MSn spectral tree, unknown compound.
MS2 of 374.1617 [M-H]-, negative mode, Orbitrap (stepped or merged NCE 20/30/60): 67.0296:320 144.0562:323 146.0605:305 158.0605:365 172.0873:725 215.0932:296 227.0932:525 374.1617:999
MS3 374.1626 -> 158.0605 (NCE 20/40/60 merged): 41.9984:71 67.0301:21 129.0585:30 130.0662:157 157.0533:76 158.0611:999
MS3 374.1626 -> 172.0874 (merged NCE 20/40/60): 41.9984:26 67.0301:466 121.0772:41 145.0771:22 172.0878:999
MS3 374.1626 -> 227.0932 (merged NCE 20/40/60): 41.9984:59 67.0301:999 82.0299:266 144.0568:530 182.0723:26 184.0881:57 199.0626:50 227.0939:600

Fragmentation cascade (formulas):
C21H20N5O2- -(C11H12N4O)-> C10H8NO-
C21H20N5O2- -(C11H10N2O2)-> C10H10N3-
C21H20N5O2- -(C9H9NO)-> C12H11N4O-
Suggest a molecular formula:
C21H21N5O2
Propose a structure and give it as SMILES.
O=C(CCC1Cc2ccccc2NC1=O)NCc1ccc(-n2ccnc2)nc1
